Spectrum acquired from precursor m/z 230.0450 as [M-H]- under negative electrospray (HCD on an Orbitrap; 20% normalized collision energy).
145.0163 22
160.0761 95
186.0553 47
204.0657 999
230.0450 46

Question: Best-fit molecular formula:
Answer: C12H9NO4
Question: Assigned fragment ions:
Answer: 186.0553 C11H8NO2-
Question: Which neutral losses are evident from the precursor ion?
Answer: CO2 (carbon dioxide) to 186.0553
Question: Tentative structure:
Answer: C=CCN1C(=O)c2ccc(C(=O)O)cc2C1=O
